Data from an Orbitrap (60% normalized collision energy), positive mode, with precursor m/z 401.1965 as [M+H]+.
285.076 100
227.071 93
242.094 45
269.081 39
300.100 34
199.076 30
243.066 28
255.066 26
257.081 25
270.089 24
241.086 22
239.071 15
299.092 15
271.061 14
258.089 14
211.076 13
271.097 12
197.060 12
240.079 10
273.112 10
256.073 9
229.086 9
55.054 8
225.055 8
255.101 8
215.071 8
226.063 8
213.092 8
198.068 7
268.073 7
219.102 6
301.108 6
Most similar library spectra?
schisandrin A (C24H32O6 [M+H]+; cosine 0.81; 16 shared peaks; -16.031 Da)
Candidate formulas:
C14H30FN4O6P (+1.3 ppm), C16H25F5N4O2 (-1.4 ppm), C23H28O6 (+1.6 ppm), C16H26ClFN8O (-2.5 ppm), C13H29FN6O5S (-3.0 ppm); 54 CHNOPSFCl formulas within 5 ppm
Determine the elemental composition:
C23H28O6
Interpreted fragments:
300.100 C17H16O5+, 285.076 C16H13O5+, 269.081 C16H13O4+, 242.094 C15H14O3+, 199.076 C13H11O2+
What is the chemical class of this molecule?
Phenylpropanoids and polyketides > Tannins > Hydrolyzable tannins
SMILES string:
COc1cc2c(c(OC)c1OC)-c1c(cc3c(c1OC)OCO3)CC(C)C(C)C2
